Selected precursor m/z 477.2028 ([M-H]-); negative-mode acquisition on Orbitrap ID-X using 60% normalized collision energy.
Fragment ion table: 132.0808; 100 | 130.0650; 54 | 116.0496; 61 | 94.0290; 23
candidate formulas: C27H30N2O6 (-0.6 ppm), C28H28F6 (+1.2 ppm), C19H38Cl2F2N4OS (-2.2 ppm); 121 CHNOPSFCl formulas within 5 ppm
formula: C27H30N2O6
groups: amide, methoxy, aniline nitrogen, benzene ring
smiles: c1cc(CCNC(=O)COc2coc(CN3c4ccccc4CC3C)cc2=O)cc(OC)c1OC
